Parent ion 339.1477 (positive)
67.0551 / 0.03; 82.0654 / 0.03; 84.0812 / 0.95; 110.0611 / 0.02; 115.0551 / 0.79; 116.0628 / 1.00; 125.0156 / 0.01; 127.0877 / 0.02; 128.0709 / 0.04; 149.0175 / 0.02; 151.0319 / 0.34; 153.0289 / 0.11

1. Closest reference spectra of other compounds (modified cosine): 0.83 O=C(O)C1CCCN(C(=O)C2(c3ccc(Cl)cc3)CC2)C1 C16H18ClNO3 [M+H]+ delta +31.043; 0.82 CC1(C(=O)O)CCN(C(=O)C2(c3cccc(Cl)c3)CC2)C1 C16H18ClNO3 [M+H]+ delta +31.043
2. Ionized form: [M+H]+
3. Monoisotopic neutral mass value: 338.1397
4. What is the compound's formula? C17H23ClN2O3
5. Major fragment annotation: 151.0319 C9H8Cl+, 128.0709 C6H10NO2+, 116.0628 C9H8+, 115.0551 C9H7+, 84.0812 C5H10N+
6. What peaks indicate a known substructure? 84.0812 = tetrahydropyridinium (piperidine type)
7. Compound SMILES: N1(C(=O)NC2CCc3c(Cl)cccc32)CCCC(OCCO)C1
8. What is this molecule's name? N-(4-chloro-2,3-dihydro-1H-inden-1-yl)-3-(2-hydroxyethoxy)piperidine-1-carboxamide
9. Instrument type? Bruker timsTOF Pro 2
10. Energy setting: 60 eV
11. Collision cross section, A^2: 179.4
